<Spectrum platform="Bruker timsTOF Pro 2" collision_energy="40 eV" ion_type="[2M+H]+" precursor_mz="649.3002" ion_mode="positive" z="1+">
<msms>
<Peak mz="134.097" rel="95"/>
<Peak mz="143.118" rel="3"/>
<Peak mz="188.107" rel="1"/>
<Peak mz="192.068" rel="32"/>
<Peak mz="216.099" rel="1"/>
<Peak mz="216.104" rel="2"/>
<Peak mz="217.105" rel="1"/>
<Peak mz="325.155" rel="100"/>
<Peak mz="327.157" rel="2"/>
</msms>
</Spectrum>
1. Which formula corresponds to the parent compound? C19H20N2O3
2. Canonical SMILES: CCc1ccc(N2CC(C(=O)Nc3ccc(O)cc3)CC2=O)cc1
